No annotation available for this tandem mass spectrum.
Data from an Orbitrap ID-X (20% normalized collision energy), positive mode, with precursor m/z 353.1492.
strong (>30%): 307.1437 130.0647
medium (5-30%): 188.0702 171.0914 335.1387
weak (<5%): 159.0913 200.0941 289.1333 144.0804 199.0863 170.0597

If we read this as [M+H]+, the neutral should be 353.1492 - 1.0073 = 352.1419 Da.
Q: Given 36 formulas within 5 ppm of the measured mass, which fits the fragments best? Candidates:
C10H18F2N8O4 0.0 ppm, 77%
C20H20N2O4 -1.1 ppm, 100%
C11H22FN6O4P -1.4 ppm, 58%
C13H20N8O2S -3.0 ppm, 98%
Fragment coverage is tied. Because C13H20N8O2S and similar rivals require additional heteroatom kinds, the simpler C20H20N2O4 is chosen (-1.1 ppm; RDBE 12).
Major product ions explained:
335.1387 C20H19N2O3+, loss of water (H2O)
307.1437 C19H19N2O2+, loss of formic acid (or H2O + CO) (CH2O2)
188.0702 C11H10NO2+, loss of C9H11NO2
171.0914 C11H11N2+, loss of C9H10O4
130.0647 C9H8N+, loss of C11H13NO4; indolylmethyl (quinolinium)
Q: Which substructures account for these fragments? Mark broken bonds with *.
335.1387 *C(=O)C(Cc1c[nH]c2ccccc12)NC(=O)COc1ccccc1C
307.1437 *C(Cc1c[nH]c2ccccc12)NC(=O)COc1ccccc1C
188.0702 *C(Cc1c[nH]c2ccccc12)C(=O)O
130.0647 *Cc1c[nH]c2ccccc12
Is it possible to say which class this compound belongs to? Amino acids, peptides, and analogues
Final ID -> c1(C)ccccc1OCC(=O)NC(Cc1c[nH]c2ccccc12)C(=O)O | C20H20N2O4
